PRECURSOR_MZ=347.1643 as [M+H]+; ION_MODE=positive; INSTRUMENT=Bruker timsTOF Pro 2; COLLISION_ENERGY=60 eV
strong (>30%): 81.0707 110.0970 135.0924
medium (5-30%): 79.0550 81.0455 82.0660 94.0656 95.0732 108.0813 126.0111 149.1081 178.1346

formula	C18H23ClN4O
smiles	O=C(CCN1CCC(Cn2cccn2)CC1)Nc1ccccc1Cl
